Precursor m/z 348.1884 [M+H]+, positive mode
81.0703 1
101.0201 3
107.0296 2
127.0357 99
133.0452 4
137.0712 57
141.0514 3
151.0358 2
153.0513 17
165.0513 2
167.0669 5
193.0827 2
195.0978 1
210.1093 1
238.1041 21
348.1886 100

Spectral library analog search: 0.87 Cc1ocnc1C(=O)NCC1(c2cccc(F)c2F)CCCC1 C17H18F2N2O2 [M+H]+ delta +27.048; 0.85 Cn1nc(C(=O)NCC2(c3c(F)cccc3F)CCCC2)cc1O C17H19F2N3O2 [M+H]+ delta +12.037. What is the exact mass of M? 347.1809. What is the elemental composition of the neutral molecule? C19H23F2N3O. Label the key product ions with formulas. 238.1041 C13H14F2NO+, 167.0669 C10H9F2+, 153.0513 C9H7F2+, 137.0712 C7H9N2O+, 127.0357 C7H5F2+. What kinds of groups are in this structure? amide, benzene ring, piperidine, pyrazole, aryl fluoride. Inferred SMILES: Cc1nn(C)c(C)c1C(=O)N1CCC(Cc2ccc(F)c(F)c2)CC1. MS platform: Bruker timsTOF Pro 2. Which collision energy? 20/40/60 eV combined. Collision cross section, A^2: 188.1.
